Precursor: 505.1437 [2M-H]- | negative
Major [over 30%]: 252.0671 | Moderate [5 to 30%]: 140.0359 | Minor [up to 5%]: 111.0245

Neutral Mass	253.0750
Formula	C12H12FNO4
Precursor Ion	C24H23F2N2O8-
Smiles	C(=O)(COc1ccccc1F)NC1(C(=O)O)CC1
Instrument	Bruker timsTOF Pro 2
Collision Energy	20 eV
Ccs	213.5
